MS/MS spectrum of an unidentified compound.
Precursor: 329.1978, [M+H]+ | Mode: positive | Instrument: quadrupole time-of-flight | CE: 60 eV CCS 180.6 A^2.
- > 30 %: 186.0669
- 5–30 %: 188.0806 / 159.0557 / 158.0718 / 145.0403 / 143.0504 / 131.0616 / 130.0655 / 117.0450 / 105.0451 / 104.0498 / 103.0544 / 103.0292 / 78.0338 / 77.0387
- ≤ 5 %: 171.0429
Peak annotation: 186.0669 C10H8N3O+, 159.0557 C9H7N2O+, 158.0718 C9H8N3+, 145.0403 C8H5N2O+, 104.0498 C7H6N+. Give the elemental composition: C18H24N4O2. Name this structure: 3-[1-methyl-4-(3-propoxypiperidine-1-carbonyl)-1H-pyrazol-3-yl]pyridine. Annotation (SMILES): CCCOC1CCCN(C(=O)c2cn(C)nc2-c2cccnc2)C1.
